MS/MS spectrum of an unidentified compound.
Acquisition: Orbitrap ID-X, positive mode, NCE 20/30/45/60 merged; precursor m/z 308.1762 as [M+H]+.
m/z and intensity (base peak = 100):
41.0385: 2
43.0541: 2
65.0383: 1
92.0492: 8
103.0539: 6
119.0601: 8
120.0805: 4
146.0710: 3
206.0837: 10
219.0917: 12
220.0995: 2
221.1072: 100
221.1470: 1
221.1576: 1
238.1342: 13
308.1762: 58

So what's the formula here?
C19H21N3O
Give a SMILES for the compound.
CC(C)C(=O)NC(Cc1ccccc1)c1nc2ccccc2[nH]1
Which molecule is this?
N-[1-(1H-benzimidazol-2-yl)-2-phenylethyl]-2-methylpropanamide
